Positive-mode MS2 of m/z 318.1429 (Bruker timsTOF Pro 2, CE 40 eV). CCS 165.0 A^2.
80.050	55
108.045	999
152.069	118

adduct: [M+H]+
formula: C14H18F3N3O2
groups: amide, piperidine, trifluoromethyl
smiles: CC(=O)N1CC(NC(=O)c2[nH]ccc2C)CCC1C(F)(F)F
